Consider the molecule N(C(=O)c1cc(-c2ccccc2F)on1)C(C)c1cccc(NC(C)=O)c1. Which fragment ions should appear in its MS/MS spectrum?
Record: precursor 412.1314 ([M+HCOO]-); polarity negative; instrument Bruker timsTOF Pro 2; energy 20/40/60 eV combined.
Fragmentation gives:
65.9987 10 C3NO-
95.0299 3 C6H4F-
120.0249 2
142.0300 12 C9H4NO-
162.0364 100 C9H5FNO-
366.1271 31 C20H17FN3O3-
Ion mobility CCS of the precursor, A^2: 199.9
